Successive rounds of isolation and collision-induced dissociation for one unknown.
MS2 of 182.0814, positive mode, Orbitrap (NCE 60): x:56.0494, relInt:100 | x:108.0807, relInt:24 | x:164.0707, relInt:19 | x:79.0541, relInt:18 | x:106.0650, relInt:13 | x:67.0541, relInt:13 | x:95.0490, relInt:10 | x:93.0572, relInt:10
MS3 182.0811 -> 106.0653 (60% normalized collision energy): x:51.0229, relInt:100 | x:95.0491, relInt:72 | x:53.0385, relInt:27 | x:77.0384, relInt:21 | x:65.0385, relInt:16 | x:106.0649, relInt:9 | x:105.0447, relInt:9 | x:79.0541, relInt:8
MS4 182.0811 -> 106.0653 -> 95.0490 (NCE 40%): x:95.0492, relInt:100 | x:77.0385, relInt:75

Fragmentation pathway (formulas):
C9H12NO3+ -(C2H4O3)-> C7H8N+
1. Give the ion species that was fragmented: [M+H]+
2. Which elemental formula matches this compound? C9H11NO3
3. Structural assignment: Cc1cc(C)n(C)c(=O)c1C(=O)O
